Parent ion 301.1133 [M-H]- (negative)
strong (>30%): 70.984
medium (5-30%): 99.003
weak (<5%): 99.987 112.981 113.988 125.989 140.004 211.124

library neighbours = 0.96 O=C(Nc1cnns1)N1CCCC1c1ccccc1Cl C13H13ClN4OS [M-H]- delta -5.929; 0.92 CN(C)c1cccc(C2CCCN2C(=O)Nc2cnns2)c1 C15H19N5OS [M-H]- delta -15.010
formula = C15H18N4OS
smiles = Cc1ccc(C)c(C2CCCN2C(=O)Nc2cnns2)c1
instrument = Bruker timsTOF Pro 2
collision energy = 40 eV
ccs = 176.9
